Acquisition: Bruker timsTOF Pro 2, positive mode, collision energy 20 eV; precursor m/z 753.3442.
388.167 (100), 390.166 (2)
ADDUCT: [2M+Na]+
NEUTRAL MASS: 365.1773
FORMULA: C18H27N3O3S
FRAGMENTS: 388.167 C18H27N3NaO3S+
